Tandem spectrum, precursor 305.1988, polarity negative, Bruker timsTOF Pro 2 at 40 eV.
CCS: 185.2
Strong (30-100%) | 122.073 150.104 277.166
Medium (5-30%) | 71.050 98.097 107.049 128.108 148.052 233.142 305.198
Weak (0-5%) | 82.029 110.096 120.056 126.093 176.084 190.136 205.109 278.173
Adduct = [M-H]-
Formula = C16H26N4O2
Name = N-(3-cyclobutyl-1-methyl-1H-pyrazol-5-yl)-2-ethyl-2-methylmorpholine-4-carboxamide
Smiles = CCC1(C)CN(C(=O)Nc2cc(C3CCC3)nn2C)CCO1
